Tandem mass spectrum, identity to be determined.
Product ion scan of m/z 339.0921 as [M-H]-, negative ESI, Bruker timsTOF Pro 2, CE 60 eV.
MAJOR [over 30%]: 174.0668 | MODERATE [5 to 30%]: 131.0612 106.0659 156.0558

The [M-H]- assignment implies a neutral mass of 339.0921 + 1.0073 = 340.0994 Da.
Of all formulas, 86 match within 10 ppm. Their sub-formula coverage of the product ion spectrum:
C17H16N4O2S -0.1 ppm, 100%
C15H10F2N8 -0.8 ppm, 100%
C17H13F5N2 -1.5 ppm, 100%
Tie-break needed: C17H16N4O2S = C15H10F2N8 on fragment coverage. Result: C17H16N4O2S (-0.1 ppm, RDBE 12).
So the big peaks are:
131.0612 C8H7N2-, loss of C9H8N2O2S
106.0659 C7H8N-, loss of C10H7N3O2S
Rough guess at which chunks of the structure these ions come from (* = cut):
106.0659 *c1ccc(C)nc1C
Final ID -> COc1cccc(-c2nsc(NC(=O)c3ccc(C)nc3C)n2)c1 | C17H16N4O2S
